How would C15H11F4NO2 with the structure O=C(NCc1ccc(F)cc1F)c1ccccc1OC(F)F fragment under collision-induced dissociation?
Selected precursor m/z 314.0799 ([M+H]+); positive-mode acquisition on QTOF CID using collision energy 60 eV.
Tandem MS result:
m/z (Th)|RA|ion
127.0359|1.000|C7H5F2+
107.0297|0.098|C7H4F+
101.0200|0.126|
CCS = 163.8
